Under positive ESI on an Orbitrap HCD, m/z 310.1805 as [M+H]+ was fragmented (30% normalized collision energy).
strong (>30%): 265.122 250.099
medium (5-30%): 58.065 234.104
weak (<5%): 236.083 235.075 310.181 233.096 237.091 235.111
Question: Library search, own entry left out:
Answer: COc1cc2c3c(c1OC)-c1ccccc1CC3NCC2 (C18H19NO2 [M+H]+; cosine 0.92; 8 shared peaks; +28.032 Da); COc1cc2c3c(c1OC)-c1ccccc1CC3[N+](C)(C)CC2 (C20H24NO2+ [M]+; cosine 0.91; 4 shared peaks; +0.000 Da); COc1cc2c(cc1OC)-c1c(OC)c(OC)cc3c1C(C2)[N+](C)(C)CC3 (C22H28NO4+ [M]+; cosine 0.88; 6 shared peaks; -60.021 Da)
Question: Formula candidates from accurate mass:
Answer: C12H25ClFN5O (+0.2 ppm), C11H25FN5O2P (+0.8 ppm), C20H23NO2 (+1.1 ppm), C10H21F2N7O2 (+2.4 ppm), C15H24ClN5 (+3.9 ppm); 11 CHNOPSFCl formulas within 5 ppm
Question: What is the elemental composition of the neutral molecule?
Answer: C20H23NO2
Question: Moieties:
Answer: methoxy, tertiary amine, benzene ring
Question: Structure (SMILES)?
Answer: c1c(OC)c(OC)c2c(ccc3ccccc32)c1CCN(C)C
Question: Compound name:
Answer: Atherosperminine
Question: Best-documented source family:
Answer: Annonaceae
